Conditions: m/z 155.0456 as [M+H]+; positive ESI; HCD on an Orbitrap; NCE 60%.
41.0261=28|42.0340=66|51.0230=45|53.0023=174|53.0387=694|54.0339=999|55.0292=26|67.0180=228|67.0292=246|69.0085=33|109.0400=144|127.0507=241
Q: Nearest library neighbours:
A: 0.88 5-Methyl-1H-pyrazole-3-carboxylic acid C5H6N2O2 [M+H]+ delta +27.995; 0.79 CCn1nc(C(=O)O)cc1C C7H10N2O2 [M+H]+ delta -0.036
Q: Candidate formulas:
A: C6H6N2O3 (+3.1 ppm), C4H8F2N2S (+4.5 ppm)
Q: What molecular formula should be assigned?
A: C6H6N2O3
Q: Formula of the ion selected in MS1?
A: C6H7N2O3+
Q: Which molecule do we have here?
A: 6-methyl-4-oxo-1,4-dihydropyridazine-3-carboxylic acid
Q: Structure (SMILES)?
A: Cc1cc(=O)c(C(=O)O)n[nH]1
